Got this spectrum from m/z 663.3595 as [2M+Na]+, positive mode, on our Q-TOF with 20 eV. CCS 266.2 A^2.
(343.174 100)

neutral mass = 320.1848
formula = C16H24N4O3
fragments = 343.174 C16H24N4NaO3+
